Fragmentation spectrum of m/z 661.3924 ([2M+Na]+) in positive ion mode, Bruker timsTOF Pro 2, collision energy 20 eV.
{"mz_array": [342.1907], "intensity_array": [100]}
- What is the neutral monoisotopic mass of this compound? 319.2008
- Which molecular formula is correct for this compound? C16H25N5O2
- Label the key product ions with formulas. 342.1907 C16H25N5NaO2+
